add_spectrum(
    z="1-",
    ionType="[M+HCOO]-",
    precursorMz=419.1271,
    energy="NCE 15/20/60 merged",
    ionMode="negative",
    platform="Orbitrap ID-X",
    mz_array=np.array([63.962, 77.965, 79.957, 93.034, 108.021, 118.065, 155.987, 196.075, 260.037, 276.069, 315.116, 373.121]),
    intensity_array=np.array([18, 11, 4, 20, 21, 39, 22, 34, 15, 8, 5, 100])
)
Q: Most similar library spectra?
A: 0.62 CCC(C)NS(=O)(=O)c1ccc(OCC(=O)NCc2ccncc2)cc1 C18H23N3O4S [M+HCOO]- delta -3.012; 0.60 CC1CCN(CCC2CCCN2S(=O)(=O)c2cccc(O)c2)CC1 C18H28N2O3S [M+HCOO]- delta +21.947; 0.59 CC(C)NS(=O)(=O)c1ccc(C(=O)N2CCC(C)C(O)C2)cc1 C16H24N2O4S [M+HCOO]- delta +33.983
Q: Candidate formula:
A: C19H22N2O4S
Q: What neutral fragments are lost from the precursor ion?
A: CH2O2 (formic acid from the adduct) to 373.121
Q: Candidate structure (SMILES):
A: CC(NS(=O)(=O)c1ccc(OCC(=O)NC2CC2)cc1)c1ccccc1
